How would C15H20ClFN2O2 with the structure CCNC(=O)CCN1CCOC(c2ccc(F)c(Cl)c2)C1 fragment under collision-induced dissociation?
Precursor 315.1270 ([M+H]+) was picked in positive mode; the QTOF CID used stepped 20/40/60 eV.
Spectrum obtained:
143.0063 / 22 (C7H5ClF+)
148.0562 / 19 (C9H7FN+)
157.0220 / 11 (C8H7ClF+)
198.0486 / 30 (C10H10ClFN+)
228.0592 / 100 (C11H12ClFNO+)
315.1273 / 41 (C15H21ClFN2O2+)
CCS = 177.9
